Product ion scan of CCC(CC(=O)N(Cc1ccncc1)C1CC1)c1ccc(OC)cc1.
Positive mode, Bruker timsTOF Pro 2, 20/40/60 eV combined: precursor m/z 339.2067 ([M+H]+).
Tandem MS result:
91.0542 8 C7H7+
92.0501 6 C6H6N+
93.0573 30 C6H7N+
106.0653 10
121.0650 53 C8H9O+
149.0967 33 C10H13O+
149.1079 16 C9H13N2+
339.2074 100 C21H27N2O2+
CCS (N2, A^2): 179.0
